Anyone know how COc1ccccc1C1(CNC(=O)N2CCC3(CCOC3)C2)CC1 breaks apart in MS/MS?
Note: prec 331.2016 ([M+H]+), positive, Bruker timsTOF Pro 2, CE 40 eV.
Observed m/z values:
161.0970:999 91.0551:742 111.0814:733 93.0707:685 126.0560:594 105.0708:586 81.0703:521 146.0734:507 154.0871:477 171.1138:308 77.0390:293 124.0766:284 133.0659:273 121.0656:257 83.0861:245 107.0500:240 126.0926:236 79.0546:210 128.1076:208 119.0501:202
CCS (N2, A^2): 180.5
